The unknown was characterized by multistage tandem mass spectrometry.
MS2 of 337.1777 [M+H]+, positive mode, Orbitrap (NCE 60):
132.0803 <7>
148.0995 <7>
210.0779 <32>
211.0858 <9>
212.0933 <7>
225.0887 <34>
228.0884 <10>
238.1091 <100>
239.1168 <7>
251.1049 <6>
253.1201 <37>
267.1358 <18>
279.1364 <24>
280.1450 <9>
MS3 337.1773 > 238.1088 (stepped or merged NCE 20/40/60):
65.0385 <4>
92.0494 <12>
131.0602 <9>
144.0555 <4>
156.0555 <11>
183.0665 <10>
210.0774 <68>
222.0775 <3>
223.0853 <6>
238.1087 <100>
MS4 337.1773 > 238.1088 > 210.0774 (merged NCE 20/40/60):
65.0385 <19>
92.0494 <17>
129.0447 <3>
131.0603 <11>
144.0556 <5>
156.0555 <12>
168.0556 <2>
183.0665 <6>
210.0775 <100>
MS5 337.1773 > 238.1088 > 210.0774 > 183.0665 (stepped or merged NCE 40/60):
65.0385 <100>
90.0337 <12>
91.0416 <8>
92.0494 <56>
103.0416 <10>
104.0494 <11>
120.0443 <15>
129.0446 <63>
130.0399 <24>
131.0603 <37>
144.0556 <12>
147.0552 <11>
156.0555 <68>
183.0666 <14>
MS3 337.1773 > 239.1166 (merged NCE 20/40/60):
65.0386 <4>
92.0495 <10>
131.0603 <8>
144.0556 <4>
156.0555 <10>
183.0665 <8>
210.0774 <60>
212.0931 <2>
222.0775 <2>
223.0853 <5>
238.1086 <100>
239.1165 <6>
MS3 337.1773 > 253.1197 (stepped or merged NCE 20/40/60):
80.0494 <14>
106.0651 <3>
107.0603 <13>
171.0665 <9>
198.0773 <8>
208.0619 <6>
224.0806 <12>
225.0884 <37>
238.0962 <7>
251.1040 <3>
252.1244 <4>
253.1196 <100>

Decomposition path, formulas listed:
C18H21N6O+ -(C5H9NO)-> C13H12N5+ -(C2H4)-> C11H8N5+ -(CHN)-> C10H7N4+
C18H21N6O+ -(C5H8NO)-> C13H13N5+
C18H21N6O+ -(C5H8O)-> C13H13N6+
formula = C18H20N6O
smiles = CCn1cnc2c(Nc3ccc(N(C(C)=O)C4CC4)cc3)ncnc21
